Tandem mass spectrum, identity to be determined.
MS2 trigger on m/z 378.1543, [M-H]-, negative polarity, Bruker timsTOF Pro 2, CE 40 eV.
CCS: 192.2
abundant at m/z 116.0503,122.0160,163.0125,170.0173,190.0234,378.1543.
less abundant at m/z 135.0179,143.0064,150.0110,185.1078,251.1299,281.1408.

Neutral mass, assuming [M-H]-: 378.1543 + 1.0073 = 379.1616 Da.
Considering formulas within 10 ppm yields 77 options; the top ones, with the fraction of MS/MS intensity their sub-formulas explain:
C18H20F3N5O -1.1 ppm, 100%
C15H21F4N5O2 -4.1 ppm, 95%
C14H22N9O2P -4.8 ppm, 100%
No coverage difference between C18H20F3N5O and C14H22N9O2P was observed; formula = C18H20F3N5O (-1.1 ppm, RDBE 10).
Assigned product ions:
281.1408 C16H17N4O-, loss of C2H2F3N
190.0234 C6H3F3N3O-, loss of C12H16N2
185.1078 C12H13N2-, loss of C6H6F3N3O
170.0173 C6H2F2N3O-, loss of C12H17FN2
150.0110 C6HFN3O-, loss of C12H18F2N2
122.0160 C5HFN3-, loss of C13H18F2N2O
116.0503 C8H6N-, loss of C10H13F3N4O
On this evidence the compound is N-[1-(2,2,2-trifluoroethyl)-1H-pyrazol-4-yl]-1H,2H,3H,4H,5H,11H,11aH-[1,4]diazepino[1,2-a]indole-2-carboxamide (C18H20F3N5O), SMILES O=C(Nc1cnn(CC(F)(F)F)c1)N1CCCN2c3ccccc3CC2C1.
